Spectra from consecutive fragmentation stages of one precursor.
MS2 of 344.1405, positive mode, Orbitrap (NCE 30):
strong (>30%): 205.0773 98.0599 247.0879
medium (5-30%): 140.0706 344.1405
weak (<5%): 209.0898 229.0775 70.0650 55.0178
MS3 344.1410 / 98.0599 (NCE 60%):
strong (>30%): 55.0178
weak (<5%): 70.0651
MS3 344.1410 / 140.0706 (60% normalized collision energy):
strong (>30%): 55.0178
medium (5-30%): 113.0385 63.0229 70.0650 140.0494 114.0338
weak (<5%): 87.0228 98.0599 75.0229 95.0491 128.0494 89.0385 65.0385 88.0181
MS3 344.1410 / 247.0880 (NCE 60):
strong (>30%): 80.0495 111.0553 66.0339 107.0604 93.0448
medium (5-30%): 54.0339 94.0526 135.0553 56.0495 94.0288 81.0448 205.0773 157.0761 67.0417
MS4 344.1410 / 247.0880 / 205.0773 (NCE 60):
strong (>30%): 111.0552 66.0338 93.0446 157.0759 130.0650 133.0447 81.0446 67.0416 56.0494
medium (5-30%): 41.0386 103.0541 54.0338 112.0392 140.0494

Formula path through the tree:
C18H19FN3O3+, minus C13H11FN2O2 gives C5H8NO+
C18H19FN3O3+, minus C11H9FN2O gives C7H10NO2+
C18H19FN3O3+, minus C5H7NO gives C13H12FN2O2+, minus C2H2O gives C11H10FN2O+
adduct: [M+H]+
formula: C18H18FN3O3
smiles: O=C(CC1CCCC(=O)N1)Nc1ccc(Oc2ccccc2F)nc1
